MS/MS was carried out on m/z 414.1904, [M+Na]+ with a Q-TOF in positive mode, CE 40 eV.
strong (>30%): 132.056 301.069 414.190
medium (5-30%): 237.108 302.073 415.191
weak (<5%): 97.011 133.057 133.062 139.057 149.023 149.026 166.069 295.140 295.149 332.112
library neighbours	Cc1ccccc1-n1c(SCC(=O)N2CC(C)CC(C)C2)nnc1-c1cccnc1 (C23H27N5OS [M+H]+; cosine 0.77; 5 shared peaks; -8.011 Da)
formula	C22H25N5O2
fragments	301.069 C15H10N4NaO2+; 295.140 C16H20N2NaO2+; 132.056 C7H6N3+
rdbe	13
smiles	CN(C(=O)c1ccccc1C(=O)NCc1nnc2ccccn12)C1CCCCC1
